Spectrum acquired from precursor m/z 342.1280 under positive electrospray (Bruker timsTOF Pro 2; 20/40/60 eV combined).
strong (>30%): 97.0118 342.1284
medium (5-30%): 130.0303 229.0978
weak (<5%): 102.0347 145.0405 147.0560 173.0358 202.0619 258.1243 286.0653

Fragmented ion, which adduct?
[M+H]+
Suggest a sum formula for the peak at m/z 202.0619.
C10H8N3O2+
Proposed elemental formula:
C18H19N3O2S
Annotated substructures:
amide, benzene ring, thiophene
SMILES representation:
CCCCn1nc(C(=O)NCc2cccs2)c2ccccc2c1=O
Identify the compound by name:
3-butyl-4-oxo-N-[(thiophen-2-yl)methyl]-3,4-dihydrophthalazine-1-carboxamide
